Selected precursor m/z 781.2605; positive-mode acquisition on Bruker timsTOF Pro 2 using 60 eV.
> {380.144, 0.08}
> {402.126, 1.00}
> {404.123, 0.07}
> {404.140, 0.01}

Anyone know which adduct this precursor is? [2M+Na]+. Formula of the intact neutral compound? C21H21N3O2S.
